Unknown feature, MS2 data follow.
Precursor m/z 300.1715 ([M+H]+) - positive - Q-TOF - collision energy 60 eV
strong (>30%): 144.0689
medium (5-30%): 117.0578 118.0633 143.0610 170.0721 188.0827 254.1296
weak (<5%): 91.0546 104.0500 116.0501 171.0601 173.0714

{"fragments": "254.1296 C15H16N3O+, 188.0827 C10H10N3O+, 144.0689 C9H8N2+, 143.0610 C9H7N2+, 117.0578 C8H7N+", "formula": "C17H21N3O2", "groups": "amide; alcohol; benzene ring; imidazole", "smiles": "c1cncn1-c1ccc(C(=O)NCC2(O)CCCCC2)cc1"}
